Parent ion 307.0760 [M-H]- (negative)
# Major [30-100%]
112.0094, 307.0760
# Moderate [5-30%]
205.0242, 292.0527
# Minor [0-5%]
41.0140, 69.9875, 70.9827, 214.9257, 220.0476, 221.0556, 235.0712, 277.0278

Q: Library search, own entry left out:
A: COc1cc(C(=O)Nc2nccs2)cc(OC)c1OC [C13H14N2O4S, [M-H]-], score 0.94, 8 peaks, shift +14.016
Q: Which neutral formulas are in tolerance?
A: C12H10F2N6O2 (-0.2 ppm), C14H16N2O4S (+0.6 ppm), C14H22ClFS2 (-0.9 ppm), C7H11ClF2N10 (+2.6 ppm), C11H20ClF3O2S (+2.6 ppm); 35 CHNOPSFCl formulas within 5 ppm
Q: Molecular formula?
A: C14H16N2O4S
Q: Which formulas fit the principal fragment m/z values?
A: 277.0278 C12H9N2O4S-; 112.0094 C4H4N2S-
Q: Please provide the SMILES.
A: COc1cc(C(=O)Nc2nc(C)cs2)cc(OC)c1OC
Q: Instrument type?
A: Orbitrap ID-X
Q: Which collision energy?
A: merged NCE 20/45/60
